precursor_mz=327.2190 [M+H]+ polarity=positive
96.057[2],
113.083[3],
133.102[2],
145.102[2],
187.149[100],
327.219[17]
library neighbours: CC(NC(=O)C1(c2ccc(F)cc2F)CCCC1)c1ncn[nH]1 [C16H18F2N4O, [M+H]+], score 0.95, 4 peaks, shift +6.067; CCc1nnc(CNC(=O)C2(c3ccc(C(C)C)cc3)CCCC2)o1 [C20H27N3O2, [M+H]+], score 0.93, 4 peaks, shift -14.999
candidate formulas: C19H26N4O (+3.3 ppm), C9H24F2N10O (+4.5 ppm), C19H34S2 (+4.7 ppm), C16H30N4OS (-7.1 ppm); 19 CHNOPSFCl formulas within 10 ppm
formula: C19H26N4O
groups: amide; benzene ring
smiles: CC(C)c1ccc(C2(C(=O)NC(C)c3nc[nH]n3)CCCC2)cc1
instrument: Bruker timsTOF Pro 2
collision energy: 20 eV
ccs: 185.8
